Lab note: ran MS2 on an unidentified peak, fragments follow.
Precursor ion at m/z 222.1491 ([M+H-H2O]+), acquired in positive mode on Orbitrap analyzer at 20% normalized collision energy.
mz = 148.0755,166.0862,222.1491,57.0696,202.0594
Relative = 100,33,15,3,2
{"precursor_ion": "C13H20NO2+", "formula": "C13H21NO3", "rdbe": "4", "name": "Salbutamol", "smiles": "CC(C)(C)NCC(O)c1ccc(O)c(CO)c1"}
